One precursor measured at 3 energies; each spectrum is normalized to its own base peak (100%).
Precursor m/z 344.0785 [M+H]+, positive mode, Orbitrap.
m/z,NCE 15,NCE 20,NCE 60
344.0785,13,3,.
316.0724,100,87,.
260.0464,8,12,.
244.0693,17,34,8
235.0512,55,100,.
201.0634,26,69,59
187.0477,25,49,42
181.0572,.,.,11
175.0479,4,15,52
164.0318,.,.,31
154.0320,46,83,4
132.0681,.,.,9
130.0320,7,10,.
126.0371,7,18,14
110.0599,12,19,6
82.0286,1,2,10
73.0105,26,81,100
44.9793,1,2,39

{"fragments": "244.0693 C10H9F3N3O+, 201.0634 C9H8F3N2+, 187.0477 C8H6F3N2+, 181.0572 C9H7F2N2+, 175.0479 C7H6F3N2+", "formula": "C13H12F3N5OS", "smiles": "Cc1nnsc1C(=O)NC1CN(c2cc(C(F)(F)F)ccn2)C1"}
